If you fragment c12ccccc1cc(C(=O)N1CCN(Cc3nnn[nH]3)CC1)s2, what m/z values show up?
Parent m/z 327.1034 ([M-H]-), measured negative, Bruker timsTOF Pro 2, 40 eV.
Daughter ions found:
<productMz>133.0118 147.0279 245.0747 159.0277</productMz>
<relInt>100 20 5 5</relInt>
<annotation>"C8H5S-" "" "C13H13N2OS-" ""</annotation>
CCS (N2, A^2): 186.0
